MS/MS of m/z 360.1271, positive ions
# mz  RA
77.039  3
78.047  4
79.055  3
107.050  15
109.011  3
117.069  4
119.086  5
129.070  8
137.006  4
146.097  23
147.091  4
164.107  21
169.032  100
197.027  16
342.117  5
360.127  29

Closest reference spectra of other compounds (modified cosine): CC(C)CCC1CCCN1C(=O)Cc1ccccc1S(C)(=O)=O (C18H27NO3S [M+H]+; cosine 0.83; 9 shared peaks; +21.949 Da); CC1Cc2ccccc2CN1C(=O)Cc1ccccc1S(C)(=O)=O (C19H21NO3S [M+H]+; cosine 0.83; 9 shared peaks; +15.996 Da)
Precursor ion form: [M+H]+
Elemental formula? C19H21NO4S
Formula, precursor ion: C19H22NO4S+
Double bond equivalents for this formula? 10
Resolved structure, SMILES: c1(S(C)(=O)=O)ccccc1CC(=O)N1CCc2ccccc2C1CO
Which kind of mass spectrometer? Bruker timsTOF Pro 2
CE: 20/40/60 eV combined
CCS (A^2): 179.4
